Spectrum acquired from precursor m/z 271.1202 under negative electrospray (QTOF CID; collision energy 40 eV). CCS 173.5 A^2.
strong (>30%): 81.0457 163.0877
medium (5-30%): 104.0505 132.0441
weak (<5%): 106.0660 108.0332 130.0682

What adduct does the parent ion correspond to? [M-H]-. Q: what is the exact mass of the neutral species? 272.1273. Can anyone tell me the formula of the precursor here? C14H15N4O2-. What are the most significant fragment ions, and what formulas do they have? 163.0877 C9H11N2O-; 132.0441 C8H6NO-; 106.0660 C7H8N-; 104.0505 C7H6N-; 81.0457 C4H5N2-. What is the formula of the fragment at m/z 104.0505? C7H6N-. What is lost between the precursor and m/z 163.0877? C5H4N2O. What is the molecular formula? C14H16N4O2. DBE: 9. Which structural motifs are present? amide, benzene ring, pyrazole. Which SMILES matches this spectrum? CNC(=O)Cc1ccc(NC(=O)c2cnn(C)c2)cc1. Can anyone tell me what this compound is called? 1-methyl-N-{4-[(methylcarbamoyl)methyl]phenyl}-1H-pyrazole-4-carboxamide.
